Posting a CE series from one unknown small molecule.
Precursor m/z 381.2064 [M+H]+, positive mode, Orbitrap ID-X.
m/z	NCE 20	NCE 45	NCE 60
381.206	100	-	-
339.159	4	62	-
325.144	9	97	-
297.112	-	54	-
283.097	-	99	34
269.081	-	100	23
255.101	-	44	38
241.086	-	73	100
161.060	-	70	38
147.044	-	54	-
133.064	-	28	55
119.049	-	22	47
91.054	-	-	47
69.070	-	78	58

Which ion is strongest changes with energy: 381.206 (C24H29O4+) at the low end, 241.086 (C15H13O3+) at the high end.
Q: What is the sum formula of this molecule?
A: C24H28O4
Q: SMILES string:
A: C=CC(C)(C)c1cc2c(O)c3c(c(C(C)(C)C=C)c2oc1=O)OC(C)(C)C=C3
Q: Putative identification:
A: Clausarin
